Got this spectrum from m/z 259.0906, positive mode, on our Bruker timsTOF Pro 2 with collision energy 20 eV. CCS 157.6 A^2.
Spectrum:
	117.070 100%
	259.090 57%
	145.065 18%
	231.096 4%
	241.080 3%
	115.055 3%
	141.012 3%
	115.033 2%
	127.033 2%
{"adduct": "[M+H]+", "neutral_mass": "258.0827", "precursor_ion": "C14H15N2OS+", "formula": "C14H14N2OS", "rdbe": "9", "groups": "amide; benzene ring; thiazole", "smiles": "N(C(=O)C1(c2ccccc2)CC1)c1nc(C)cs1"}
